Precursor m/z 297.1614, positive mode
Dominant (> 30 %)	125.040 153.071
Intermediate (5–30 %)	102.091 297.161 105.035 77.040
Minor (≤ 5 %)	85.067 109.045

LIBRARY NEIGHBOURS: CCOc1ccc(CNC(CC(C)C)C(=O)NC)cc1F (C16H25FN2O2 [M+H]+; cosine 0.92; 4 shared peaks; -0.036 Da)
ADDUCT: [M+H]+
NEUTRAL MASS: 296.1536
CANDIDATE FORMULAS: C15H21FN2O3 (+1.7 ppm), C10H24N4O4S (+7.8 ppm), C8H24N8S2 (-8.1 ppm); 25 CHNOPSFCl formulas within 10 ppm
FORMULA: C15H21FN2O3
FRAGMENTS: 153.071 C9H10FO+, 125.040 C7H6FO+, 102.091 C5H12NO+
RDBE: 6
SMILES: CCOc1ccc(CNC(=O)NCC2CCOC2)cc1F
INSTRUMENT: Bruker timsTOF Pro 2
COLLISION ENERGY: stepped 20/40/60 eV
CCS: 245.4
